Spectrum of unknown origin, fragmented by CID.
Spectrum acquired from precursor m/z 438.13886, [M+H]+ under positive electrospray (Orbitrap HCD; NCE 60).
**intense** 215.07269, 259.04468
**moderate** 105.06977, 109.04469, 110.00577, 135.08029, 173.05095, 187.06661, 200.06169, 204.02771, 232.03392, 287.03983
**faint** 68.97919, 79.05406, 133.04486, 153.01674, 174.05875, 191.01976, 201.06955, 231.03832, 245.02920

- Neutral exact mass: 437.1322
- What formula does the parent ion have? C22H21FN5O2S+
- Can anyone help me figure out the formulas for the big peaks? 287.03983 C13H8FN4OS+; 259.04468 C12H8FN4S+; 215.07269 C11H8FN4+; 135.08029 C9H11O+; 105.06977 C8H9+
- Any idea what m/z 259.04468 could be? C12H8FN4S+
- Which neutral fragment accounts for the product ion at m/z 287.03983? C9H13NO
- Any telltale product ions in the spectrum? 109.04469 = fluorobenzyl
- Write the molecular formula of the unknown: C22H20FN5O2S
- Count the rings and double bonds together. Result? 15
- Which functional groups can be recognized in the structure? amide; methoxy; thioether; benzene ring; aryl fluoride
- Structure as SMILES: c1(SCC(=O)NCCc2ccccc2OC)nnc2ccc(-c3ccc(F)cc3)nn12
